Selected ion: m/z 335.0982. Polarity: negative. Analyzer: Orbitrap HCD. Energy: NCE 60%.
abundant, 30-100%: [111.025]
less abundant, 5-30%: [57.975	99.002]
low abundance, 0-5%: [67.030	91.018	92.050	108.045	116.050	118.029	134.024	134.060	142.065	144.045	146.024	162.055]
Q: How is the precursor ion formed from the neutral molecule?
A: [M-H]-
Q: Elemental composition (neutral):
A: C15H17FN4O2S
Q: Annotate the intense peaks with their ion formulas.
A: 162.055 C9H8NO2-; 144.045 C9H6NO-; 111.025 C6H4FO-; 99.002 C3H3N2S-
Q: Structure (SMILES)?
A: Cc1nnc(N2CC(NC(=O)C(C)Oc3ccccc3F)C2)s1
